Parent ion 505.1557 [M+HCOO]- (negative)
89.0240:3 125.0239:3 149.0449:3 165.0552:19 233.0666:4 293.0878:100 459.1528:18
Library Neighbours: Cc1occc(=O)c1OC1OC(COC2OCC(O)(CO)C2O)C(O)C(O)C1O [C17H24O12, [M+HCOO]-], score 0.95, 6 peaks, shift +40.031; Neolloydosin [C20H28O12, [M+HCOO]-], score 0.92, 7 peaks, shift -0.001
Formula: C20H28O12
Fragments: 459.1528 C20H27O12-; 293.0878 C11H17O9-; 165.0552 C9H9O3-
Np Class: Polyketides; Phloroglucinols; Acyl phloroglucinols
Smiles: COc1ccc(C(C)=O)c(OC2OC(COC3OCC(O)(CO)C3O)C(O)C(O)C2O)c1
Name: Apiopaeonoside
Instrument: Orbitrap ID-X
Collision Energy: 15% (normalized)
